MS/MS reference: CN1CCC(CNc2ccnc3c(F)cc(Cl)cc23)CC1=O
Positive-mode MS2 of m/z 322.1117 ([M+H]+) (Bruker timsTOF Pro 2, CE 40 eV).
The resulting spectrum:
126.092; 100
197.028; 43
82.065; 24
322.112; 10
83.073; 6
112.076; 5
182.018; 4
98.097; 4
108.081; 4
81.033; 3
209.029; 2
